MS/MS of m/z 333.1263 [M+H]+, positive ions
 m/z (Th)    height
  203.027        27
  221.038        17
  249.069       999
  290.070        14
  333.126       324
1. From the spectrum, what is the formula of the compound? C17H20N2O3S
2. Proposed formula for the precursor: C17H21N2O3S+
3. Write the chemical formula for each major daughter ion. 249.069 C12H13N2O2S+
4. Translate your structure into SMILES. CCCCC(=O)Nc1nc(-c2ccccc2)c(C(=O)OCC)s1
5. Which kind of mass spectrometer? Orbitrap ID-X
6. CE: NCE 20
